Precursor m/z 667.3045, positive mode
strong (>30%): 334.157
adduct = [2M+H]+
neutral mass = 333.1489
formula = C17H20FN3O3
precursor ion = C34H41F2N6O6+
instrument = Bruker timsTOF Pro 2
collision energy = 20 eV
ccs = 237.1
